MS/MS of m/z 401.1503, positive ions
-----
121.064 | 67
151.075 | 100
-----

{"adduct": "[M+Na]+", "formula": "C19H26N2O4S", "smiles": "CC(C)CCn1ccc2c(OCC(=O)NC3CCS(=O)(=O)C3)cccc21", "name": "EiM08-38392", "instrument": "Orbitrap ID-X", "collision_energy": "NCE 60"}
